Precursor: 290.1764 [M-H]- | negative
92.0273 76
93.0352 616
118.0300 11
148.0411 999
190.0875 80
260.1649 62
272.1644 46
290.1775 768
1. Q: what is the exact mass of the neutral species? 291.1834
2. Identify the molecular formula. C17H25NO3
3. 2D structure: CC(C)(CNC(=O)c1cccc(O)c1)CC1CCOCC1
4. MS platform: Bruker timsTOF Pro 2
5. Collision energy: 40 eV
6. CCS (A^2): 180.0
